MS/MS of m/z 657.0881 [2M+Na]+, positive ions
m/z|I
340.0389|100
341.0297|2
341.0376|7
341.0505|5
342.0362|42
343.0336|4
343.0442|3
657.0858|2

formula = C13H16ClNO4S
instrument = Bruker timsTOF Pro 2
collision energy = 20 eV
ccs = 224.1
